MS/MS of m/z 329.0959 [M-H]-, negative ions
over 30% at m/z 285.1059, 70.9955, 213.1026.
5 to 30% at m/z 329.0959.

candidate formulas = C14H22ClF3OS (-0.1 ppm), C12H25Cl2N2O2P (+0.3 ppm), C17H18N2O3S (-1.9 ppm), C10H24ClN4O2PS (-4.3 ppm); 39 CHNOPSFCl formulas within 5 ppm
formula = C17H18N2O3S
smiles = Cc1nc(CNC(=O)C2CCCc3ccccc32)sc1C(=O)O
instrument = Orbitrap ID-X
collision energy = NCE 20
